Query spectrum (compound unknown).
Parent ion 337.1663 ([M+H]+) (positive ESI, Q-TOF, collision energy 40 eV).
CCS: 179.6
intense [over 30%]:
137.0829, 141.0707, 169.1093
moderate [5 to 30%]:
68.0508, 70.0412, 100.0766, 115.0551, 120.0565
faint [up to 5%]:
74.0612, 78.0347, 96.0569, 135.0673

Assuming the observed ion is [M+H]+, M is 337.1663 - 1.0073 = 336.1590 Da.
We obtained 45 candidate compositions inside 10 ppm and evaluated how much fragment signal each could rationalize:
C19H20N4O2 +1.2 ppm, 100%
C16H21FN4O3 -2.2 ppm, 100%
C9H18F2N10O2 +2.4 ppm, 100%
C17H25N2O3P -3.7 ppm, 100%
C18H25ClN2O2 -4.3 ppm, 100%
Candidate C19H20N4O2 preferred (+1.2 ppm, RDBE 12); candidates such as C16H21FN4O3 achieve the same coverage only with more heteroatom kinds.
How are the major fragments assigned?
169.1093 C7H13N4O+, loss of C12H8O
141.0707 C11H9+, loss of C8H12N4O2
137.0829 C6H9N4+, loss of C13H12O2
120.0565 C6H6N3+, loss of C13H15NO2
100.0766 C5H10NO+, loss of C14H11N3O
70.0412 C2H4N3+, loss of C17H17NO2
68.0508 C4H6N+, loss of C15H15N3O2
These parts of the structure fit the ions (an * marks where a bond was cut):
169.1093 *N1CC(OC)CC1c1ncn[nH]1
141.0707 *Cc1ccc2ccccc2c1
137.0829 *C1CC(c2ncn[nH]2)N(*)C1
100.0766 *C1CC(OC)CN1*
Structure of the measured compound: 1-[(2S,4R)-4-methoxy-2-(1H-1,2,4-triazol-5-yl)pyrrolidin-1-yl]-2-(naphthalen-2-yl)ethan-1-one, C19H20N4O2, COC1CC(c2ncn[nH]2)N(C(=O)Cc2ccc3ccccc3c2)C1.
